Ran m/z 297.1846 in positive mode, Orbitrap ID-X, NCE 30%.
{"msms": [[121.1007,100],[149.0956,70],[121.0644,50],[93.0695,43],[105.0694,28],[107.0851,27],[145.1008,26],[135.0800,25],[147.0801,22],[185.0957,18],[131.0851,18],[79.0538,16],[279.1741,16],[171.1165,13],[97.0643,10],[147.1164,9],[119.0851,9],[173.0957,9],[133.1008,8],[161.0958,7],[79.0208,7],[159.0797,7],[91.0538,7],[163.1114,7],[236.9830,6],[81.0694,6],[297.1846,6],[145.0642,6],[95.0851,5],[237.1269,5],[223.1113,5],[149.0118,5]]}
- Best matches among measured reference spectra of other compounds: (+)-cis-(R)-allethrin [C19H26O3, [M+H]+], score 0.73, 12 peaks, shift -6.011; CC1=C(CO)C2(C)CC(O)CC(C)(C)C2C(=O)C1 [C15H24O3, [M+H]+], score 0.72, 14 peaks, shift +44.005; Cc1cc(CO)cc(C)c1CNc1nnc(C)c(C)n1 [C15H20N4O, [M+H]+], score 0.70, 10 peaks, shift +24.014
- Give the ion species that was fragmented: [M+H]+
- Formula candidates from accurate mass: C20H24O2 (-1.0 ppm), C15H24F4O (+3.4 ppm), C13H21FN6O (+4.2 ppm); 12 CHNOPSFCl formulas within 5 ppm
- State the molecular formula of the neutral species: C20H24O2
- Can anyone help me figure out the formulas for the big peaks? 149.0956 C10H13O+, 121.1007 C9H13+, 121.0644 C8H9O+
- Calculate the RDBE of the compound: 9
- Compound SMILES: C=C1CC2C(CCC3(C)C(=O)CCC23)C2(C)C=CC(=O)C=C12
- Which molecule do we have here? Exemestane
